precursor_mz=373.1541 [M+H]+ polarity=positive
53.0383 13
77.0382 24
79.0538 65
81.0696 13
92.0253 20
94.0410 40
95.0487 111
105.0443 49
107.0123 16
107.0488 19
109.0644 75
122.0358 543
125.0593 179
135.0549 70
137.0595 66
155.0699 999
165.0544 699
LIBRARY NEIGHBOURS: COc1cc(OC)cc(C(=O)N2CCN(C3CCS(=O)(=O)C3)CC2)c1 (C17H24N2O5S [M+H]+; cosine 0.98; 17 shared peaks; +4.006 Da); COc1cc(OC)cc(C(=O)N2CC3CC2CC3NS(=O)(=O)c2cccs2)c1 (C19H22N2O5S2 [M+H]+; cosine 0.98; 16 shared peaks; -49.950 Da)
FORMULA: C20H21FN2O4
FRAGMENTS: 165.0544 C9H9O3+, 137.0595 C8H9O2+, 125.0593 C7H9O2+, 122.0358 C7H6O2+, 109.0644 C7H9O+, 95.0487 C6H7O+, 94.0410 C6H6O+, 79.0538 C6H7+
SMILES: COc1cc(OC)cc(C(=O)NCC2CC(=O)N(c3ccc(F)cc3)C2)c1
INSTRUMENT: Orbitrap ID-X
COLLISION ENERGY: NCE 60%
